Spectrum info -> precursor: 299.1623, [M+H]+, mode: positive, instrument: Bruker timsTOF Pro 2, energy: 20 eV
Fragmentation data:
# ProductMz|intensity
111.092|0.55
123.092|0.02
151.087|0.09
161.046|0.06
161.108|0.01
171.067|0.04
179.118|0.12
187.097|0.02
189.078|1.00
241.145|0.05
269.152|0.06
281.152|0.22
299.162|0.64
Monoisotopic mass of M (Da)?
298.1542
Which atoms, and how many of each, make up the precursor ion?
C15H19N6O+
Which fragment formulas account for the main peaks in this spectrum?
281.152 C15H17N6+, 269.152 C14H17N6+, 241.145 C14H17N4+, 189.078 C9H9N4O+, 179.118 C10H15N2O+, 161.046 C7H5N4O+, 151.087 C8H11N2O+, 111.092 C6H11N2+
Give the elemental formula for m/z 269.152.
C14H17N6+
Which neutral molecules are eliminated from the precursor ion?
H2O (water) to 281.152; CH2O (formaldehyde) to 269.152
Predicted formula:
C15H18N6O
Degree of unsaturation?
10
List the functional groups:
nitrile, pyrazole
Which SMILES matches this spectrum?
Cc1nn(C)c(C)c1C1OCCC1Nc1cnc(C#N)cn1
